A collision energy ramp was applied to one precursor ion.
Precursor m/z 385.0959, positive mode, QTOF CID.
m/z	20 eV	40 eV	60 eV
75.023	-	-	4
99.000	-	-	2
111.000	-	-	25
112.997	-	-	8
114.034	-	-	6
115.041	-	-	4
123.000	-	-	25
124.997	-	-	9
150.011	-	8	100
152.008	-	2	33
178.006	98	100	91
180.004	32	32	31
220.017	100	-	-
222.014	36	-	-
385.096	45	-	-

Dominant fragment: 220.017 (C11H7ClNO2+) at low energy, 150.011 (C8H5ClN+) at high energy.
Question: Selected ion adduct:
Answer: [M+H]+
Question: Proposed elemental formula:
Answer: C20H17ClN2O4
Question: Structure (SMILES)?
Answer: Cc1onc(-c2ccccc2Cl)c1C(=O)NCC1COc2ccccc2O1
